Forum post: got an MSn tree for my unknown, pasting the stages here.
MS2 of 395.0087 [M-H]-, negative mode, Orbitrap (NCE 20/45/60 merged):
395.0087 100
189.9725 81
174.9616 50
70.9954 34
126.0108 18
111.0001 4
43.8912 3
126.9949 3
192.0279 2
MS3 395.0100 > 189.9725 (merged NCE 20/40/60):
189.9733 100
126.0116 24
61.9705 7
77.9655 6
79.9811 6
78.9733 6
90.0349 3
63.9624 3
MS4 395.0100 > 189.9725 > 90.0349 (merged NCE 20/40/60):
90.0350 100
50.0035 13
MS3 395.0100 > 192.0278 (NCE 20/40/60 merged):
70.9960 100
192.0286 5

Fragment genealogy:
C17H13ClFN2O2S2- -(C11H8FNS)-> C6H5ClNO2S-
formula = C17H14ClFN2O2S2
smiles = O=S(=O)(NCCc1csc(-c2ccc(F)cc2)n1)c1cccc(Cl)c1
